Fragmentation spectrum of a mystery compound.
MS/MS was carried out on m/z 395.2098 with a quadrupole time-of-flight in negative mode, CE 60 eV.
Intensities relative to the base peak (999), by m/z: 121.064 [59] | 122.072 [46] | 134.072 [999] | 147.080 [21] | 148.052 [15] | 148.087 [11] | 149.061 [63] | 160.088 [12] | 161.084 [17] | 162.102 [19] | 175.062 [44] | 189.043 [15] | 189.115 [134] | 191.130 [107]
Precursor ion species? [M-H]-
Q: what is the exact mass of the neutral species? 396.2161
Which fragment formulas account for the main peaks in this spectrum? 191.130 C10H15N4-; 189.115 C10H13N4-; 149.061 C9H9O2-; 134.072 C7H8N3-; 121.064 C8H9O-
Going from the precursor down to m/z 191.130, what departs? C12H12O3
Formula: C22H28N4O3
Canonical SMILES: CC(C)(C(=O)N1CCCC(c2n[nH]c(C3CC3)n2)C1)c1ccc2c(c1)OCCO2
